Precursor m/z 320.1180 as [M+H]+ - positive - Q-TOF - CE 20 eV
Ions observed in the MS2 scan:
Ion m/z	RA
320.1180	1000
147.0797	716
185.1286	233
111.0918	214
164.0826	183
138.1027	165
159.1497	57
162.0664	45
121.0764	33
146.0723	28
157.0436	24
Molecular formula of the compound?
C14H17N5O2S
Q: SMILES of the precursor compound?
CCn1cc(S(=O)(=O)Nc2ccc3[nH]c(C)nc3c2)nc1C
